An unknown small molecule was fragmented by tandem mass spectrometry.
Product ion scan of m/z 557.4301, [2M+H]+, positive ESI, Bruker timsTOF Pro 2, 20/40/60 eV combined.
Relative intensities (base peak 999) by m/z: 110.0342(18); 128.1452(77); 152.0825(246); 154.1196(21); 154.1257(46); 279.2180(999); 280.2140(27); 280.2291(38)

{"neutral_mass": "278.2107", "precursor_ion": "C30H53N8O2+", "fragments": "279.2180 C15H27N4O+, 152.0825 C7H10N3O+, 128.1452 C8H18N+", "formula": "C15H26N4O", "rdbe": "5", "groups": "urea, piperidine, pyrazole", "smiles": "CCCn1cc(NC(=O)N2CCCCC2C(C)C)cn1"}
